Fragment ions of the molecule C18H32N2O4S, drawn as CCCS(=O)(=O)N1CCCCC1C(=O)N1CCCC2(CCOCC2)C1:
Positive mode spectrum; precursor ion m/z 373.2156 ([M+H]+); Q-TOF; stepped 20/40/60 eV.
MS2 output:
mz <- c(373.216, 290.142, 192.087, 190.090, 184.134, 156.139, 148.043, 126.128, 84.081)
rel_int <- c(0.53, 0.07, 0.06, 1.00, 0.08, 0.08, 0.08, 0.03, 0.51)
annotation <- c("C18H33N2O4S+", NA, NA, "C8H16NO2S+", "C10H18NO2+", "C9H18NO+", "C5H10NO2S+", "C8H16N+", "C5H10N+")
